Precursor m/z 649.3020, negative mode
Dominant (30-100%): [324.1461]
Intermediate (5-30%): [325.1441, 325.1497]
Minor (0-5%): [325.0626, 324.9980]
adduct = [2M-H]-
formula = C17H19N5O2
fragments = 324.1461 C17H18N5O2-
instrument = Bruker timsTOF Pro 2
collision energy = 20 eV
ccs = 261.1
